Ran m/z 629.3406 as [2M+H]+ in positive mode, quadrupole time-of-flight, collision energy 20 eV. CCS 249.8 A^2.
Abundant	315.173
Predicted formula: C15H26N2O3S
Elemental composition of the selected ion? C30H53N4O6S2+
